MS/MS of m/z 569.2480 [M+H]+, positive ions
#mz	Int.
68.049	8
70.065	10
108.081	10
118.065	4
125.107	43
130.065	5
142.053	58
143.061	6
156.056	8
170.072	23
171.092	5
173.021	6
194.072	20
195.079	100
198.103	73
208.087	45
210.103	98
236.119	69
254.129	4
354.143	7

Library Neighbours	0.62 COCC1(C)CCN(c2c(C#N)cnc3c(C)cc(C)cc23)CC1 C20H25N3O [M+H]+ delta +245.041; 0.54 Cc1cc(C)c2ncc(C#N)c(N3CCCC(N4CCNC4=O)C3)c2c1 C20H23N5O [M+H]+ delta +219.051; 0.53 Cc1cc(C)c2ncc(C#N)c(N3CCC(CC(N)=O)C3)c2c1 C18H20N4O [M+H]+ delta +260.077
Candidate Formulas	C29H31F3N6O3 (-0.4 ppm), C31H34F6O3 (-0.9 ppm), C22H39F6N4O2PS (-5.0 ppm); 248 CHNOPSFCl formulas within 5 ppm
Formula	C29H31F3N6O3
Fragments	236.119 C15H14N3+, 210.103 C13H12N3+, 208.087 C13H10N3+, 198.103 C12H12N3+, 125.107 C7H13N2+
Class	Benzoic acids and derivatives
Smiles	O=C(NCC(=O)N1CCC(NC2CCC(O)(c3ccc(-c4ncccn4)cn3)CC2)C1)c1cccc(C(F)(F)F)c1
Instrument	Orbitrap ID-X, MSn scans merged into one pseudo-MS2
Collision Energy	stepped or merged NCE 20/30/40/60
